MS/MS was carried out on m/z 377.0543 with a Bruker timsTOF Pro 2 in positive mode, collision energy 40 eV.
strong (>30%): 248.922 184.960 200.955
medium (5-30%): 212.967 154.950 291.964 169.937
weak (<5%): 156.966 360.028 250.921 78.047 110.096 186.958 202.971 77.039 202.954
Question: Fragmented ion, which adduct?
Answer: [M+H]+
Question: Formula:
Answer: C14H21BrN2O3S
Question: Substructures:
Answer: methoxy, primary amine, sulfonamide, benzene ring, piperidine, aryl bromide
Question: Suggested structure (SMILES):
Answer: COc1ccc(S(=O)(=O)N2CCCC(C(C)N)C2)cc1Br
